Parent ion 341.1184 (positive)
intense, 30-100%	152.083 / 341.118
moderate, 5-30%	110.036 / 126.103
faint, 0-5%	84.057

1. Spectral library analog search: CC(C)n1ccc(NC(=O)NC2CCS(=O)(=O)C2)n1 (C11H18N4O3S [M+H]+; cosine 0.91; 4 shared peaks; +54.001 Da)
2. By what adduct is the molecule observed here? [M+H]+
3. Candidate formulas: C15H18ClFN4O2 (+2.6 ppm), C9H20ClF3N4O4 (-4.1 ppm), C18H22F2S2 (-5.8 ppm), C18H17ClN4O (+6.0 ppm), C10H16ClF3N8 (-8.0 ppm); 83 CHNOPSFCl formulas within 10 ppm
4. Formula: C15H18ClFN4O2
5. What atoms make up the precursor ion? C15H19ClFN4O2+
6. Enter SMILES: CCCn1nccc1NC(=O)NC(CO)c1ccc(Cl)c(F)c1
7. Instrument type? Bruker timsTOF Pro 2
8. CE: 20 eV
9. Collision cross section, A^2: 178.5
